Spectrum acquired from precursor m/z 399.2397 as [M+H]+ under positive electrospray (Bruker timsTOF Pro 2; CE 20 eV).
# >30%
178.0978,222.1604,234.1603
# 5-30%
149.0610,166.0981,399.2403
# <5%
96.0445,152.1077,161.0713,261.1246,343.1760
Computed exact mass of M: 398.2318
What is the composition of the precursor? C22H31N4O3+
What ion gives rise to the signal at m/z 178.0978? C9H12N3O+
Q: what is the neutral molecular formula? C22H30N4O3
What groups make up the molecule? amide, lactam, methoxy, benzene ring, pyrazole
Assigned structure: COCc1ccc(C(=O)NCC2CC(=O)N(C(C)(C)C)C2c2cnn(C)c2)cc1
